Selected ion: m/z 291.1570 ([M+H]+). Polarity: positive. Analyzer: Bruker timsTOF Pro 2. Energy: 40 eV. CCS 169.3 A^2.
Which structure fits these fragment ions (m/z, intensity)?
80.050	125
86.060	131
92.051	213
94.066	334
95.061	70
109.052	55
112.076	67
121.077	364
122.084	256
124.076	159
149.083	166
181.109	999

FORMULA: C13H18N6O2
SMILES: n1c(C2CC2)noc1CN1CC(OC)C(c2c[nH]nn2)C1
